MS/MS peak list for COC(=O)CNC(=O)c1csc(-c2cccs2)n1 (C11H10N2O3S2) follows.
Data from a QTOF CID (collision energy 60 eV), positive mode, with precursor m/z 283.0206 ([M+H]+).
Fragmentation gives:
above 30% of base peak: 122.007
5-30%: 134.006, 165.978, 193.973
below 5%: 94.996, 108.999, 138.968
